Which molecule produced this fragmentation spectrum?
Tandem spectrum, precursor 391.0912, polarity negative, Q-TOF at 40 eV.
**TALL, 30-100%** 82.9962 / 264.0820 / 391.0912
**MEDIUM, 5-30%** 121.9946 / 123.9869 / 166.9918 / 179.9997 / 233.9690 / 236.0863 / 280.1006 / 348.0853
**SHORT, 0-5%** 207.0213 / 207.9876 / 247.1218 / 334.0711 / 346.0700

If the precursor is [M-H]-, then M = 391.0912 + 1.0073 = 392.0985 Da.
187 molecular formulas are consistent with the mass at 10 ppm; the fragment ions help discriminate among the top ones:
C14H21FN4O4S2 -0.9 ppm, 97%
C15H14F2N8OS +1.4 ppm, 96%
C11H19F3N4O6S +1.9 ppm, 97%
C17H20N4O3S2 +2.0 ppm, 100%
The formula C17H20N4O3S2 best accounts for the observed fragments, at +2.0 ppm and RDBE 10.
How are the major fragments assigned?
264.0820 C12H14N3O2S-, loss of C5H5NOS
179.9997 C7H4N2O2S-, loss of C10H15N2OS
166.9918 C6H3N2O2S-, loss of C11H16N2OS
123.9869 C5H2NOS-, loss of C12H17N3O2S
82.9962 C4H3S-, loss of C13H16N4O3S
Bond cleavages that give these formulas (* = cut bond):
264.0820 *c1sccc1C(=O)N1CCCN(CC(N)=O)CC1
123.9869 *NC(=O)c1cccs1
82.9962 *c1cccs1
Record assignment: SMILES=NC(=O)CN1CCCN(C(=O)c2ccsc2NC(=O)c2cccs2)CC1; formula=C17H20N4O3S2
